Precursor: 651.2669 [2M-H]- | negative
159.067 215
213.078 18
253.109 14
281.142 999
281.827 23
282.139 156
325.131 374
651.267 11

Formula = C17H18N4O3
Groups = carboxylic acid; amide; benzene ring
Smiles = O=C(O)C1(C(=O)Nc2cccc(-c3nnc[nH]3)c2)CC2(CCC2)C1
Instrument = Bruker timsTOF Pro 2
Collision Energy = stepped 20/40/60 eV
Ccs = 267.5
